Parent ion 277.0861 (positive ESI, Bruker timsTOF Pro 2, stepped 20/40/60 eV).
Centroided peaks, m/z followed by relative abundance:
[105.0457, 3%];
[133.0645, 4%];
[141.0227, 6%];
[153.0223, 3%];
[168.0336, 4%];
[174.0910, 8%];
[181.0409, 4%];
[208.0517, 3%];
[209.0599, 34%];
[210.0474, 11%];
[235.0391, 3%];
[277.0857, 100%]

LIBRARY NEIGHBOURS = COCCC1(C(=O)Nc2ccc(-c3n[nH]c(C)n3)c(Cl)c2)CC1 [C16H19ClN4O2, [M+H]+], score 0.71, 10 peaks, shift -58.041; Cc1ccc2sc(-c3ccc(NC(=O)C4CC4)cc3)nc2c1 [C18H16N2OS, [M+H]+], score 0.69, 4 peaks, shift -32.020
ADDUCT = [M+H]+
NEUTRAL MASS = 276.0778
FORMULA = C13H13ClN4O
FRAGMENTS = 235.0391 C10H8ClN4O+; 209.0599 C9H10ClN4+
GROUPS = amide; benzene ring; aryl chloride
SMILES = Cc1nc(-c2ccc(NC(=O)C3CC3)cc2Cl)n[nH]1
NAME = N-[3-chloro-4-(5-methyl-1H-1,2,4-triazol-3-yl)phenyl]cyclopropanecarboxamide
